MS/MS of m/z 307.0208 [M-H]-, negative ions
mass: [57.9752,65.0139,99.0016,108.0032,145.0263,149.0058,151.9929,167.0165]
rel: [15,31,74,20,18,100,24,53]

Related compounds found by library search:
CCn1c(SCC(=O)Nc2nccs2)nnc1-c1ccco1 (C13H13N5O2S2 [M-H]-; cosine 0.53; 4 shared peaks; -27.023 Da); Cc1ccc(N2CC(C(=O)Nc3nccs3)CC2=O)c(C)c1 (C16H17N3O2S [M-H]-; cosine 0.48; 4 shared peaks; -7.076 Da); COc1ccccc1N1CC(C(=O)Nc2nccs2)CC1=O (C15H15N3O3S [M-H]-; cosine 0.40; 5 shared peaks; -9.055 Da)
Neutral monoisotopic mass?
308.0289
Which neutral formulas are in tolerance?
C9H16F3O2PS2 (-0.2 ppm), C10H8ClF3N4O2 (-2.3 ppm), C13H12N2O3S2 (-2.8 ppm); 41 CHNOPSFCl formulas within 5 ppm
So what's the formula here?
C13H12N2O3S2
Assign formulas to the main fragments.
167.0165 C8H7O2S-; 149.0058 C8H5OS-; 99.0016 C3H3N2S-
Top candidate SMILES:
COC(=O)c1ccccc1SCC(=O)Nc1nccs1
Instrument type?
Orbitrap ID-X
CE:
NCE 60
